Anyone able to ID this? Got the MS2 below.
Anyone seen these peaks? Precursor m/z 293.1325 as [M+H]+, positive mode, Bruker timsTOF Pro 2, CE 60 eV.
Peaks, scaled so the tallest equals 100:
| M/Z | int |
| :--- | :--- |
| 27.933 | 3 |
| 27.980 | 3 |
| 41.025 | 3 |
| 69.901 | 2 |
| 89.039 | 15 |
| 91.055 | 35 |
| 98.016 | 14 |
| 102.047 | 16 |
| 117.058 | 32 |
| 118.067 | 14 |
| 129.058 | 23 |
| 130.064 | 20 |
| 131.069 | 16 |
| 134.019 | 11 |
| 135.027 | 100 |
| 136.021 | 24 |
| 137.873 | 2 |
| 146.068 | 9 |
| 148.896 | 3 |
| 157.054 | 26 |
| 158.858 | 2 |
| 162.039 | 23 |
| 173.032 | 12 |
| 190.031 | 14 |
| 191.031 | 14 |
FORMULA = C15H20N2O2S
SMILES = Cc1ccc(-c2c[nH]cc2C(=O)NC(CO)C(C)C)s1
